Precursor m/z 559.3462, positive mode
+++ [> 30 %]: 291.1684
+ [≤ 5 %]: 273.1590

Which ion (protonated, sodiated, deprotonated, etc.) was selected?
[2M+Na]+
MONOISOTOPIC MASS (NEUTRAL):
268.1787
What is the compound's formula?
C14H24N2O3
Fragment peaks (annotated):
291.1684 C14H24N2NaO3+
Which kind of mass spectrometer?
Bruker timsTOF Pro 2
Which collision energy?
40 eV
CCS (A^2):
227.6
